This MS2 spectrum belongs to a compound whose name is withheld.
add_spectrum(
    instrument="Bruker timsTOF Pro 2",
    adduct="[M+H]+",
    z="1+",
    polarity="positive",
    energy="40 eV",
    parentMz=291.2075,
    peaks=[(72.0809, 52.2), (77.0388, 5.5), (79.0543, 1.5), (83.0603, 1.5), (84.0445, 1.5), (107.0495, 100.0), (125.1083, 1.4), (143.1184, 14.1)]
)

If [M+H]+ is correct, the neutral compound is 291.2075 - 1.0073 = 290.2002 Da.
Entry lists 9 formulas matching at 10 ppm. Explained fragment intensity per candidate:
C10H26N8S +0.4 ppm, 97%
C17H26N2O2 +2.7 ppm, 100%
C12H27ClN6 +5.7 ppm, 96%
C10H23FN8O +8.1 ppm, 41%
C12H24F2N6 -9.7 ppm, 97%
best_formula=C17H26N2O2 ppm_error=+2.7 rdbe=6
Given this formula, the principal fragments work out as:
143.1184 C7H15N2O+, loss of C10H12O
107.0495 C7H7O+, loss of C10H20N2O; hydroxybenzyl
77.0388 C6H5+, loss of C11H22N2O2; phenyl
72.0809 C4H10N+, loss of C13H17NO2
The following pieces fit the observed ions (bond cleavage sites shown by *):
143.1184 *NC1CCN(C(C)C)C1=O
107.0495 *Cc1ccc(O)cc1
77.0388 *c1ccc(*)cc1
Assigned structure C1CN(C(C)C)C(=O)C1NC(C)CCc1ccc(O)cc1; molecular formula C17H26N2O2.
